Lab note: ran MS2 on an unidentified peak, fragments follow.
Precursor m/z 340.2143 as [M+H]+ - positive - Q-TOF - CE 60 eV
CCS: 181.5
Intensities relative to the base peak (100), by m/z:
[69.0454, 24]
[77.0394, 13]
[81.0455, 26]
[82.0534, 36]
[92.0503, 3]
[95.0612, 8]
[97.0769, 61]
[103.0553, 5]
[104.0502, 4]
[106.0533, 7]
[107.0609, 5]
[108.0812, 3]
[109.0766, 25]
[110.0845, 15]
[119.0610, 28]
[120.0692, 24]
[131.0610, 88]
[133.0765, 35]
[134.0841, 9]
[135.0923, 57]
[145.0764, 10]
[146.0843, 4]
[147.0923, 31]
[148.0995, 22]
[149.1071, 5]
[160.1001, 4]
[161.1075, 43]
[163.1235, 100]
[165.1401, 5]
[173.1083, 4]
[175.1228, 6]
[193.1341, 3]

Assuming [M+H]+, subtracting the adduct gives 340.2143 - 1.0073 = 339.2070 Da for the neutral.
Note: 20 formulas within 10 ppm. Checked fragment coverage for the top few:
C16H26FN5O2 -0.1 ppm, 100%
C17H30N3O2P -1.6 ppm, 100%
C19H25N5O +3.3 ppm, 100%
C16H29N5OS -6.7 ppm, 100%
Parsimony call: C19H25N5O (+3.3 ppm, RDBE 10) beats C16H26FN5O2, which covers the fragments equally but needs more heteroatom kinds.
Assigned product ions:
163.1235 C10H15N2+, loss of C9H11N3O
161.1075 C10H13N2+, loss of C9H13N3O
135.0923 C8H11N2+, loss of C11H15N3O
133.0765 C8H9N2+, loss of C11H17N3O
131.0610 C8H7N2+, loss of C11H19N3O
97.0769 C5H9N2+, loss of C14H17N3O
82.0534 C4H6N2+, loss of C15H20N3O
It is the C19H25N5O compound drawn as CCn1ccnc1C(NCc1ccc2cn[nH]c2c1)C1CCOCC1.
